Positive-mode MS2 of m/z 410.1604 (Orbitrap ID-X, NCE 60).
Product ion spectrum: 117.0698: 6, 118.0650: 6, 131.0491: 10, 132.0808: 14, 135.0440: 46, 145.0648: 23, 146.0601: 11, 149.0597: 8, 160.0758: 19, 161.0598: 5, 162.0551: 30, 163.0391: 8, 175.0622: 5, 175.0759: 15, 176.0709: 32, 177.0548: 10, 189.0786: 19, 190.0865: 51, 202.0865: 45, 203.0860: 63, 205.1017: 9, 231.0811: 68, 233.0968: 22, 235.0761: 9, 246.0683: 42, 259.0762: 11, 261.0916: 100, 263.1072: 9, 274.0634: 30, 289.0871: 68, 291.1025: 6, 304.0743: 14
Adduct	[M+H]+
Formula	C23H23NO6
Class	Hexahydrobenzophenanthridine alkaloids
Smiles	CC(=O)OC1Cc2cc3c(cc2C2N(C)Cc4c(ccc5c4OCO5)C12C)OCO3
Name	Acetylcorynoline
